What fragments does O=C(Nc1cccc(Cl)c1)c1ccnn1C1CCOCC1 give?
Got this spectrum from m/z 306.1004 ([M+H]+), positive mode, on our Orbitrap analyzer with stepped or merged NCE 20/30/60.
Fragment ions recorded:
over 30%: m/z 95.0237 [C4H3N2O+], 113.0343, 222.0432 [C10H9ClN3O+]
5 to 30%: m/z 43.0177 [C2H3O+], 55.0540 [C4H7+], 57.0697 [C4H9+], 67.0540 [C5H7+], 85.0646 [C5H9O+], 306.1010 [C15H17ClN3O2+]
up to 5%: m/z 41.0384 [C3H5+]
